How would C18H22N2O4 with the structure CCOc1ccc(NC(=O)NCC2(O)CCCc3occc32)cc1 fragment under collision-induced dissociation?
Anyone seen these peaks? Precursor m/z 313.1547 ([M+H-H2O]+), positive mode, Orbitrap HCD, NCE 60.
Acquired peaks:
55.0176 9
79.0539 11
81.0332 4
91.0539 3
103.0538 5
105.0695 82
108.0440 5
110.0597 4
115.0540 6
122.0595 2
122.0961 4
132.0805 2
133.0644 100
138.0910 4
150.0911 4
165.0696 2
167.0851 3
